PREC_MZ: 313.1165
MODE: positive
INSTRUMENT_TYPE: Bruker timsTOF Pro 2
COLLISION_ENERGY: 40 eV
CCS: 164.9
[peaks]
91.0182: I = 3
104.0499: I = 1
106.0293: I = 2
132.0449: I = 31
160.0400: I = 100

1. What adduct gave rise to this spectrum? [M+H]+
2. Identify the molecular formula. C15H15F3N2O2
3. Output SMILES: Cc1nc2c(C(=O)N(CC(F)(F)F)C3CCC3)cccc2o1
